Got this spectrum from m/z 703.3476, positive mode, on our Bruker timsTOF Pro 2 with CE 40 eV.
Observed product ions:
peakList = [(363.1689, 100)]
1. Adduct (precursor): [2M+Na]+
2. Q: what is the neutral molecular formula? C20H24N2O3
3. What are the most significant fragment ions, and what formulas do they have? 363.1689 C20H24N2NaO3+
